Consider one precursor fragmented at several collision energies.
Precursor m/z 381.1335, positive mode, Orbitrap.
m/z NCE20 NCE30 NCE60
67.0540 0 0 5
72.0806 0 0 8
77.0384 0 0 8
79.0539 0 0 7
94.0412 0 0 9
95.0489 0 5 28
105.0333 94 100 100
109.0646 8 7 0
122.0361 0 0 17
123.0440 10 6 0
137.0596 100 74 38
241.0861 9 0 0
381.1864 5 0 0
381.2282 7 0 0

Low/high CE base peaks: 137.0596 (C8H9O2+) / 105.0333 (C7H5O+).
- What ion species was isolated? [M+H-H2O]+
- For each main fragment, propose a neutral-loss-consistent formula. 137.0596 C8H9O2+, 123.0440 C7H7O2+, 122.0361 C7H6O2+, 105.0333 C7H5O+, 95.0489 C6H7O+
- Which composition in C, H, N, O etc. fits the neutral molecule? C22H22O7
- Structure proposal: c1(C(=O)OCC2=CC(OC)C(O)C(OC(=O)c3ccccc3)C2O)ccccc1
